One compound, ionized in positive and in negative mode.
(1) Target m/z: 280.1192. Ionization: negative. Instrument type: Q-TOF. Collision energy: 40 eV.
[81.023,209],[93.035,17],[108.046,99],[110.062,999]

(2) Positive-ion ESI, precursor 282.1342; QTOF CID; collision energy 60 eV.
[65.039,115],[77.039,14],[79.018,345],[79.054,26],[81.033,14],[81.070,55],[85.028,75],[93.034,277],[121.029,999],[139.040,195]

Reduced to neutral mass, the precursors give 281.1265 from 280.1192 as [M-H]-; 281.1269 from 282.1342 as [M+H]+.
Formula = C14H19NO5
Fragments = from the [M+H]+ precursor, 139.040 C7H7O3+; 121.029 C7H5O2+; 93.034 C6H5O+; 79.018 C5H3O+; 65.039 C5H5+
Smiles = Cc1oc(CNC(=O)CCC2CCCO2)cc1C(=O)O
Name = 2-methyl-5-{[3-(oxolan-2-yl)propanamido]methyl}furan-3-carboxylic acid
